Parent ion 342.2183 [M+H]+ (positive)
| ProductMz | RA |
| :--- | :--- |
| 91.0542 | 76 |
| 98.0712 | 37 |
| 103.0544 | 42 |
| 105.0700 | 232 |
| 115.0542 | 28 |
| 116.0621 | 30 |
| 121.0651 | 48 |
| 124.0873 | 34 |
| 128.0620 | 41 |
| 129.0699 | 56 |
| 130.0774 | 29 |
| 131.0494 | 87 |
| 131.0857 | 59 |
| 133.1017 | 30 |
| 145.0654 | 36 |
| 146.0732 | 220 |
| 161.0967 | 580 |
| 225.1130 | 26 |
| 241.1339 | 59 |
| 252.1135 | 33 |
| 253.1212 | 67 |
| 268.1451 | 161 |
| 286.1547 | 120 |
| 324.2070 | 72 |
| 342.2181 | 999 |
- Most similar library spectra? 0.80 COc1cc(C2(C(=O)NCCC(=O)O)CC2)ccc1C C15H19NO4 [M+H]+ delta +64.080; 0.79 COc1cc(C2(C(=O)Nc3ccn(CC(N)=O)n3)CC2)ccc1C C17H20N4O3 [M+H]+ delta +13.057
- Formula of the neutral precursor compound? C20H27N3O2
- Molecular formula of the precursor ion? C20H28N3O2+
- Key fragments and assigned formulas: 286.1547 C16H20N3O2+; 268.1451 C16H18N3O+; 161.0967 C11H13O+; 146.0732 C8H8N3+; 105.0700 C8H9+
- Best-matching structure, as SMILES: CCC(C)n1nc(NC(=O)C2(c3ccc(C)c(OC)c3)CC2)cc1C
- Which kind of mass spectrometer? Bruker timsTOF Pro 2
- Which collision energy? stepped 20/40/60 eV
- Collision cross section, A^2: 192.5
